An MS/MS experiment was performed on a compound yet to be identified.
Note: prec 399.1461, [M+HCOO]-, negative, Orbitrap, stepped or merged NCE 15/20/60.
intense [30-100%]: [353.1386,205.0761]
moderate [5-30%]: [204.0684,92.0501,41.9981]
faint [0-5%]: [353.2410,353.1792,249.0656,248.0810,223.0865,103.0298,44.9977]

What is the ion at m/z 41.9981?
CNO-
What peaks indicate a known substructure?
41.9981 = cyanate
What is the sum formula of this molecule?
C22H18N4O
Elucidated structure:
O=C(NCCc1ccncc1)c1cc(-c2ccncc2)nc2ccccc12
